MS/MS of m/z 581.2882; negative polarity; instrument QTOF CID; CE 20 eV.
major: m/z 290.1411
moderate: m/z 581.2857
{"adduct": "[2M-H]-", "formula": "C16H21NO4", "precursor_ion": "C32H41N2O8-", "fragments": "290.1411 C16H20NO4-"}
